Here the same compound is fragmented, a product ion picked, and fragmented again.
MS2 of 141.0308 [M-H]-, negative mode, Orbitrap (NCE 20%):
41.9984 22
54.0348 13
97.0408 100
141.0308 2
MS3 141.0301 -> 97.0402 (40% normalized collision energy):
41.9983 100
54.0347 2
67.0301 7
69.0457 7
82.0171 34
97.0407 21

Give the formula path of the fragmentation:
C5H5N2O3- -(CO2)-> C4H5N2O-
Identify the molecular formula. C5H6N2O3. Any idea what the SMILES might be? n1(C)c(C(=O)O)c[nH]c1=O.
